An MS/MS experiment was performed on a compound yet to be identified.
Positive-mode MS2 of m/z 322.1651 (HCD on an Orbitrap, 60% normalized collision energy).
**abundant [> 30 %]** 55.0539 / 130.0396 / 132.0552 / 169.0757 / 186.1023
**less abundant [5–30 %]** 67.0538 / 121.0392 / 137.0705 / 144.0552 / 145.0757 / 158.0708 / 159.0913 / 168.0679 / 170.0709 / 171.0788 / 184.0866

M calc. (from [M+H]+): 322.1651 - 1.0073 = 321.1578 Da
A 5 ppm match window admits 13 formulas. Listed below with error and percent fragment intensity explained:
C10H20F5N5O -3.0 ppm, 40%
C18H19N5O -3.5 ppm, 100%
C10H21ClFN9 -4.4 ppm, 55%
C12H23F4NO4 +4.7 ppm, 43%
m/z 137.0705 fits C7H9N2O+ from C18H19N5O but has no sub-formula in C10H21ClFN9.
C18H19N5O accounts for the largest share of fragment intensity and is selected (-3.5 ppm, RDBE 12).
My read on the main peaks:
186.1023 C11H12N3+, loss of C7H8N2O
169.0757 C11H9N2+, loss of C7H11N3O
132.0552 C7H6N3+, loss of C11H14N2O
130.0396 C7H4N3+, loss of C11H16N2O
55.0539 C4H7+, loss of C14H13N5O
Substructures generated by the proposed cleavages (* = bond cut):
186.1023 *CC1CCN(c2cnccc2C#N)C1
Correct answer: N#Cc1ccncc1N1CCC(COc2ccc(C3CC3)nn2)C1 with formula C18H19N5O
Closely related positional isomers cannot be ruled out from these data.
